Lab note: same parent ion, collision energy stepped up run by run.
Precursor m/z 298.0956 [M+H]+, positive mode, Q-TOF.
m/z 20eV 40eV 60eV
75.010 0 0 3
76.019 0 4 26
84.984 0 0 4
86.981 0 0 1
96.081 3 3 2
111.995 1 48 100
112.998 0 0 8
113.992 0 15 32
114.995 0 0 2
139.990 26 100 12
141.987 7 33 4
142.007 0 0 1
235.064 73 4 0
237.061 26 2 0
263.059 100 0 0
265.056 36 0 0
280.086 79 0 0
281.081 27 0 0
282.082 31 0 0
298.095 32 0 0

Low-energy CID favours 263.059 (C13H12ClN2O2+), whereas high-energy CID favours 111.995 (C5H3ClN+).
1. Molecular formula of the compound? C13H16ClN3O3
2. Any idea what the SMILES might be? NC(=O)CC1(O)CCCN(C(=O)c2cncc(Cl)c2)C1
3. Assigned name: 2-[1-(5-chloropyridine-3-carbonyl)-3-hydroxypiperidin-3-yl]acetamide
